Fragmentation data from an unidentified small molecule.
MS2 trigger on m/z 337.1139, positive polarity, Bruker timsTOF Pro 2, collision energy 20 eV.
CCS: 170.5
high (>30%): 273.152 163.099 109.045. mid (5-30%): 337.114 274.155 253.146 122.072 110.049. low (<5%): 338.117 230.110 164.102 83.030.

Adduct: [M+H]+
Neutral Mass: 336.1056
Formula: C15H17FN4O2S
Groups: aniline nitrogen, sulfonamide, benzene ring, piperazine, pyrimidine, aryl fluoride
Name: 2-{4-[(4-fluorophenyl)methanesulfonyl]piperazin-1-yl}pyrimidine
Smiles: O=S(=O)(Cc1ccc(F)cc1)N1CCN(c2ncccn2)CC1
